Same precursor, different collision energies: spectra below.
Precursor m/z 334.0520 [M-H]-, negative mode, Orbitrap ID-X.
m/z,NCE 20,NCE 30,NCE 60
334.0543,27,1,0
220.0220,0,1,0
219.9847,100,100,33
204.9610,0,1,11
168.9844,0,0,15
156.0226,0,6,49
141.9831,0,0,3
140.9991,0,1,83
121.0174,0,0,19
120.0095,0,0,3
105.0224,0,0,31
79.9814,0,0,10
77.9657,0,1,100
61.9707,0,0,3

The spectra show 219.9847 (C7H7ClNO3S-) as the strongest signal at low energy, with 77.9657 (NO2S-) taking its place at high energy.
- Which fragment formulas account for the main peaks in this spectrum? 219.9847 C7H7ClNO3S-, 79.9814 H2NO2S-, 77.9657 NO2S-
- Formula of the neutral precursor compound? C13H18ClNO5S
- Canonical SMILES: COc1ccc(Cl)c(S(=O)(=O)NCC(C(=O)O)C(C)C)c1
